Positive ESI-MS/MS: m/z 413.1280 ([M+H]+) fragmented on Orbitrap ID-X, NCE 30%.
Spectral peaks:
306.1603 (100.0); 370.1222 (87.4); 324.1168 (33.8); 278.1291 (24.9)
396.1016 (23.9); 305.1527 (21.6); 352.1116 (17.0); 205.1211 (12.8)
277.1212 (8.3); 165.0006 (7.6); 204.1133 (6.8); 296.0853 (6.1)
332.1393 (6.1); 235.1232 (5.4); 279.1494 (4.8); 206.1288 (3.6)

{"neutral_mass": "412.1205", "precursor_ion": "C20H21N4O4S+", "fragments": "396.1016 C20H18N3O4S+, 370.1222 C19H20N3O3S+, 352.1116 C19H18N3O2S+, 324.1168 C18H18N3OS+, 306.1603 C19H20N3O+, 305.1527 C19H19N3O+, 204.1133 C11H14N3O+, 165.0006 C8H5O2S+", "neutral_losses": "H3N (ammonia) to 396.1016, CHNO (isocyanic acid) to 370.1222", "formula": "C20H20N4O4S", "rdbe": "13", "class": "Organoheterocyclic compounds > Benzimidazoles", "groups": "amide, sulfone, aniline nitrogen, benzene ring, imidazole", "name": "3-[(1,3-DIETHYL-2-OXO-2,3-DIHYDRO-1H-1,3-BENZIMIDAZOL-5-YL)AMINO]-1,1-DIOXO-1H-1-BENZOTHIOPHENE-2-CARBOXAMIDE", "smiles": "CCn1c(=O)n(CC)c2cc(NC3=C(C(N)=O)S(=O)(=O)c4ccccc43)ccc21"}
